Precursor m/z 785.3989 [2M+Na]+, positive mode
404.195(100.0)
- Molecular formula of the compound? C22H27N3O3
- Which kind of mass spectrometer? Bruker timsTOF Pro 2
- CE: 40 eV
- Collision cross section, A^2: 274.6
